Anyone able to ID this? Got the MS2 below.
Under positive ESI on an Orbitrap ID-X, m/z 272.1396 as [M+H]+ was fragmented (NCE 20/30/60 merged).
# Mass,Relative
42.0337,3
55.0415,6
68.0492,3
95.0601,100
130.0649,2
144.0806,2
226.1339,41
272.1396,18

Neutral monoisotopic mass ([M+H]+): 272.1396 - 1.0073 = 271.1323 Da
Note: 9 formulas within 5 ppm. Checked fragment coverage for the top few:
C15H17N3O2 +0.9 ppm, 100%
C8H17N9S -1.6 ppm, 71%
C10H18ClN7 +4.1 ppm, 71%
Alternative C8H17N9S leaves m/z 226.1339 unexplained; C15H17N3O2 annotates it as C14H16N3+.
best_formula=C15H17N3O2 ppm_error=+0.9 rdbe=9
Fragment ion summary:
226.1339 C14H16N3+, loss of formic acid (or H2O + CO) (CH2O2)
95.0601 C5H7N2+, loss of C10H11NO2
68.0492 C4H6N+, loss of C11H12N2O2
55.0415 C3H5N+, loss of C12H13N2O2
42.0337 C2H4N+, loss of C13H14N2O2
Likely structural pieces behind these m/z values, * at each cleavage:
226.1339 *C1CCN(Cc2ccn(C)n2)c2ccccc21
95.0601 *Cc1ccn(C)n1
Confirmed: Cn1ccc(CN2CCC(C(=O)O)c3ccccc32)n1 (C15H17N3O2).
Spatial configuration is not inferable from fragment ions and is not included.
